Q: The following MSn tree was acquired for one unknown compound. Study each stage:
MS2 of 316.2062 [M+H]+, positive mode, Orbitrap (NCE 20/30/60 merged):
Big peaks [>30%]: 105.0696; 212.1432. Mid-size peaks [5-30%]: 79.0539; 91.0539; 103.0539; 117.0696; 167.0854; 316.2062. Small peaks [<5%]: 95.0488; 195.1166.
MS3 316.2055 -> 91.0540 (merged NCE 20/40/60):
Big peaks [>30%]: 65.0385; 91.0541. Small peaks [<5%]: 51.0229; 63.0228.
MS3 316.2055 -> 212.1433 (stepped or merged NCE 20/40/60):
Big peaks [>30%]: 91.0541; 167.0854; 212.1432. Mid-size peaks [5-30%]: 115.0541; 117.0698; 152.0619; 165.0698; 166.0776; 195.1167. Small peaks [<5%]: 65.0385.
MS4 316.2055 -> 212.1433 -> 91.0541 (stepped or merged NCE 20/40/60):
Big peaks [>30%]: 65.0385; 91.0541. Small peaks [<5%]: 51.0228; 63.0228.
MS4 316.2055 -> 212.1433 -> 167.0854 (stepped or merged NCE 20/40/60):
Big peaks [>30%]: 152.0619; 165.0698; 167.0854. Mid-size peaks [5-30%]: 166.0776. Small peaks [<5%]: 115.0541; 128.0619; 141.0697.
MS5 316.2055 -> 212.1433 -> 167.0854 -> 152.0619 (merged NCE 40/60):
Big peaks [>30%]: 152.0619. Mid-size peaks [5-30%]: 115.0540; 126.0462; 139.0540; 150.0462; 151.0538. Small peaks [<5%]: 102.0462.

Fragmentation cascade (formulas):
C23H26N+ -(C16H19N)-> C7H7+
C23H26N+ -(C8H8)-> C15H18N+ -(C8H11N)-> C7H7+
C23H26N+ -(C8H8)-> C15H18N+ -(C2H7N)-> C13H11+ -(CH3)-> C12H8+
- Provide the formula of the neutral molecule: C23H25N
- Classification: Diphenylmethanes
- Chemical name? fendiline
- Any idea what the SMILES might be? CC(NCCC(c1ccccc1)c1ccccc1)c1ccccc1
